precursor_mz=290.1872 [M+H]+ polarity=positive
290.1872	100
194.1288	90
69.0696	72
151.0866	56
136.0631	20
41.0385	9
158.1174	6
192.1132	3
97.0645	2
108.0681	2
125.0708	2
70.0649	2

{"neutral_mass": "289.1790", "candidate_formulas": "C9H23N9S (+0.7 ppm), C16H23N3O2 (+3.1 ppm), C15H28ClNO2 (-3.2 ppm); 5 CHNOPSFCl formulas within 5 ppm", "formula": "C16H23N3O2", "fragments": "194.1288 C10H16N3O+, 151.0866 C8H11N2O+, 69.0696 C5H9+", "smiles": "COc1ccc(N2CCN(C(=O)C3CCCC3)CC2)nc1", "instrument": "Orbitrap ID-X", "collision_energy": "merged NCE 15/20/30/60"}
